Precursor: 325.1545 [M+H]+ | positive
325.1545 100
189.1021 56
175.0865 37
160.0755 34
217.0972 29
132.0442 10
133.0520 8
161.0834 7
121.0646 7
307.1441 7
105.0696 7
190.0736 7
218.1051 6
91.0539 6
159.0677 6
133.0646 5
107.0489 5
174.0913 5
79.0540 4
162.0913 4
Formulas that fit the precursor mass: C19H20N2O3 (-0.5 ppm), C16H24ClF3O (+1.4 ppm), C12H17FN8O2 (+4.2 ppm); 21 CHNOPSFCl formulas within 5 ppm. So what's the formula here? C19H20N2O3. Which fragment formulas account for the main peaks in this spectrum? 189.1021 C11H13N2O+, 175.0865 C10H11N2O+, 160.0755 C10H10NO+. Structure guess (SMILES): Cc1ccc(OCC(=O)NN=C2CCOc3c(C)cccc32)cc1. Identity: N'-(8-methyl-2,3-dihydro-4H-chromen-4-ylidene)-2-(4-methylphenoxy)acetohydrazide. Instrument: Orbitrap ID-X. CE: stepped or merged NCE 20/30/60.
